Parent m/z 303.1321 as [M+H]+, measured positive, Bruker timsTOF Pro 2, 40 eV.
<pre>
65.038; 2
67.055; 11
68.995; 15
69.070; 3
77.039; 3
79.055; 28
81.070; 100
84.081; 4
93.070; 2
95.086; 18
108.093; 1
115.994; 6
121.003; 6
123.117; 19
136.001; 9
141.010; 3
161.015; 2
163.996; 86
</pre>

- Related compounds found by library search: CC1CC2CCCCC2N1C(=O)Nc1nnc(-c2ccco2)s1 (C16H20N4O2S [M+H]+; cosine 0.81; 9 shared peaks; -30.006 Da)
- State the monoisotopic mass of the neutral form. 302.1242
- Which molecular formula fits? C14H17F3N2O2
- Assign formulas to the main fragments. 163.996 C5HF3NO2+, 81.070 C6H9+, 79.055 C6H7+
- Report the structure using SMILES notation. CC(C)C1N(C(=O)c2conc2C(F)(F)F)CC12CCC2
